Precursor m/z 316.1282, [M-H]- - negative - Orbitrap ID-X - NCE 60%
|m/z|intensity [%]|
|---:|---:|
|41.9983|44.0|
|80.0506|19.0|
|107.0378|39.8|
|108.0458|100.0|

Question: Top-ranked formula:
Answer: C14H18F3N3O2
Question: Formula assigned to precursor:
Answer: C14H17F3N3O2-
Question: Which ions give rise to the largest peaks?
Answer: 108.0458 C6H6NO-; 107.0378 C6H5NO-; 80.0506 C5H6N-; 41.9983 CNO-
Question: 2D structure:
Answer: Cn1cc(C(=O)NC2CCN(CC(F)(F)F)CC2)ccc1=O
